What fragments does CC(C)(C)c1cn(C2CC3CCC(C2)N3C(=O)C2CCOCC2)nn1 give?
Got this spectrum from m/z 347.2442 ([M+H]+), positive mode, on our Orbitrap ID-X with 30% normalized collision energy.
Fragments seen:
110.0965 100 C7H12N+
319.2384 16
347.2443 9 C19H31N4O2+
222.1493 9 C13H20NO2+
85.0648 2 C5H9O+
